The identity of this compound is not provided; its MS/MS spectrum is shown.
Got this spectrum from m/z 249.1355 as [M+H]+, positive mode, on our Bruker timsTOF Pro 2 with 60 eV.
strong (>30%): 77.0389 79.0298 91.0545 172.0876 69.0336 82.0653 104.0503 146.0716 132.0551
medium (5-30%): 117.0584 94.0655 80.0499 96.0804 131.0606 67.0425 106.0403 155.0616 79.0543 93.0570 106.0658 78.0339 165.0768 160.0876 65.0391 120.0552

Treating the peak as [M+H]+ leaves a neutral of 249.1355 - 1.0073 = 248.1282 Da.
Got 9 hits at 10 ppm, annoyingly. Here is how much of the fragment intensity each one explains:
C9H17FN4O3 -1.0 ppm, 38%
C10H21N2O3P -3.0 ppm, 38%
C12H16N4O2 +3.6 ppm, 97%
Formula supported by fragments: C12H16N4O2, +3.6 ppm, RDBE 7.
The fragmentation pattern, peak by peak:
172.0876 C10H10N3+, loss of C2H7NO2
146.0716 C8H8N3+, loss of C4H9NO2
91.0545 C7H7+, loss of C5H10N4O2
82.0653 C5H8N+, loss of C7H9N3O2
79.0298 C4H3N2+, loss of C8H14N2O2
77.0389 C6H5+, loss of C6H12N4O2
69.0336 C4H5O+, loss of C8H12N4O
Fragment-to-structure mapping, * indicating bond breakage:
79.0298 *c1ccc(*)nn1
69.0336 *C1CCOC1*
Structure: NC(=O)c1ccc(N2CCCC3OCCC32)nn1 (C12H16N4O2).
